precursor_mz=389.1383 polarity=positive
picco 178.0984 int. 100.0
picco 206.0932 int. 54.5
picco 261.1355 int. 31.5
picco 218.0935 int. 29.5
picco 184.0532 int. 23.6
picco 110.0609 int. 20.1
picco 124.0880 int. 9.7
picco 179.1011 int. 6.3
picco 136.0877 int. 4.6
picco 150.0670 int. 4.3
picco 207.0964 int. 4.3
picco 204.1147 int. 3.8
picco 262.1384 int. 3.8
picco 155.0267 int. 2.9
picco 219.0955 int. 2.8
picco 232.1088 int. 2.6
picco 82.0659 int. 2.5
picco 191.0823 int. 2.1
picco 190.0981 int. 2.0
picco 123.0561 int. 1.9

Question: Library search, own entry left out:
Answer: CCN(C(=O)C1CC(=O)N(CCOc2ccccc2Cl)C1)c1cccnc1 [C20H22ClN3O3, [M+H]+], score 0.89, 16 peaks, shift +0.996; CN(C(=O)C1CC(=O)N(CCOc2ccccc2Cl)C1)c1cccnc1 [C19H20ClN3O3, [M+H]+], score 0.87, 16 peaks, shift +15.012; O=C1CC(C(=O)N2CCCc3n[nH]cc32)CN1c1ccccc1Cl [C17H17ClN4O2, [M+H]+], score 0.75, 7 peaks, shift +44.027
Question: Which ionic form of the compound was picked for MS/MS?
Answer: [M+H]+
Question: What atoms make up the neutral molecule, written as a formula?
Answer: C19H21ClN4O3
Question: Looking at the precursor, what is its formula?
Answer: C19H22ClN4O3+
Question: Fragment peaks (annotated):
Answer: 206.0932 C10H12N3O2+, 184.0532 C9H11ClNO+, 178.0984 C9H12N3O+, 150.0670 C7H8N3O+, 136.0877 C7H10N3+, 124.0880 C6H10N3+, 110.0609 C6H8NO+
Question: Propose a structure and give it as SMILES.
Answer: CCc1ncc(NC(=O)C2CC(=O)N(CCOc3ccccc3Cl)C2)cn1
Question: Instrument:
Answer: Bruker timsTOF Pro 2
Question: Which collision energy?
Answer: 40 eV
Question: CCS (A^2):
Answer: 186.8
